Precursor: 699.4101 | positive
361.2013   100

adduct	[2M+Na]+
formula	C20H26N4O
instrument	Bruker timsTOF Pro 2
collision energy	40 eV
ccs	268.3
